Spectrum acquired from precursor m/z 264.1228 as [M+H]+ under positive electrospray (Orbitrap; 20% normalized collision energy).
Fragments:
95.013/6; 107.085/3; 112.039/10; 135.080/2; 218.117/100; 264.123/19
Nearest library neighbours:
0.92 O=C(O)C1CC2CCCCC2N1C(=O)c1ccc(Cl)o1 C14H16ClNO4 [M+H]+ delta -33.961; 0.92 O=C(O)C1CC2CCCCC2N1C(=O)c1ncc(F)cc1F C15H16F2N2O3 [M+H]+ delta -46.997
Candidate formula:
C14H17NO4
Which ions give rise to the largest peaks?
218.117 C13H16NO2+; 112.039 C5H6NO2+; 95.013 C5H3O2+
Identify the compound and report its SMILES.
O=C(O)C1CC2CCCCC2N1C(=O)c1ccco1
